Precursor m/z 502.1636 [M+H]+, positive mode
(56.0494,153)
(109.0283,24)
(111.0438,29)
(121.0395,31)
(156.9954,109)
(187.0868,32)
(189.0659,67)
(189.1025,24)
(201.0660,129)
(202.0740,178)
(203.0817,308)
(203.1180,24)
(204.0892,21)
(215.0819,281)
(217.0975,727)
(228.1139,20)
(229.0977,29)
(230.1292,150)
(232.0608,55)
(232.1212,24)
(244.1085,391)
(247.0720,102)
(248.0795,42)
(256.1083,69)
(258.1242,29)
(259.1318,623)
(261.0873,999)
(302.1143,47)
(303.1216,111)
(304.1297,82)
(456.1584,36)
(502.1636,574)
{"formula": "C24H27N3O7S", "name": "Asapiprant", "smiles": "c1cc(S(=O)(=O)N2CCN(c3ccc(-c4ncco4)c(OCC(=O)O)c3)CC2)ccc1OC(C)C", "instrument": "Orbitrap ID-X", "collision_energy": "NCE 20/45/60 merged"}
